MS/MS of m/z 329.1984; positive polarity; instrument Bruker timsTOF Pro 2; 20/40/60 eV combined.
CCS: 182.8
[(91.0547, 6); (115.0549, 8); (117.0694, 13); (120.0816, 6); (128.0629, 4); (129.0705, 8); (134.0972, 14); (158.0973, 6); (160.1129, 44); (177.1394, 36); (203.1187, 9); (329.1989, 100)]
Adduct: [M+H]+
Formula: C18H24N4O2
Fragments: 203.1187 C12H15N2O+, 177.1394 C11H17N2+, 160.1129 C11H14N+, 134.0972 C9H12N+, 129.0705 C10H9+, 120.0816 C8H10N+, 117.0694 C9H9+, 115.0549 C9H7+
Smiles: CCc1onc(C)c1NC(=O)NC1CCN(C)C1c1ccccc1
Name: 3-(5-ethyl-3-methyl-1,2-oxazol-4-yl)-1-(1-methyl-2-phenylpyrrolidin-3-yl)urea
